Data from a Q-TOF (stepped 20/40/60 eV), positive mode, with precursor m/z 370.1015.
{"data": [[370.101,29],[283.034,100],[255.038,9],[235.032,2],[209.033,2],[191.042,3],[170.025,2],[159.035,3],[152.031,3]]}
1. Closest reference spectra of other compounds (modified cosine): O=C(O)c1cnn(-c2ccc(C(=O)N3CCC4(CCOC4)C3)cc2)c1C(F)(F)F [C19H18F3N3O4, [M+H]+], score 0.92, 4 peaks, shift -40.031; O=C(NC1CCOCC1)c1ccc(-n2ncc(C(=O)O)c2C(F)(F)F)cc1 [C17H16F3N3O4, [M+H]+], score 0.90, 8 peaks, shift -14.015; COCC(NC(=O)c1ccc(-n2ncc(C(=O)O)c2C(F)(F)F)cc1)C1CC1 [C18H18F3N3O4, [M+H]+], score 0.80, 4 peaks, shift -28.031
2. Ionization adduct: [M+H]+
3. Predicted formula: C16H14F3N3O4
4. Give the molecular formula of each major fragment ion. 283.034 C12H6F3N2O3+; 255.038 C11H6F3N2O2+
5. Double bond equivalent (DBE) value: 10
6. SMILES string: O=C(O)c1cnn(-c2ccc(C(=O)N3CCOCC3)cc2)c1C(F)(F)F
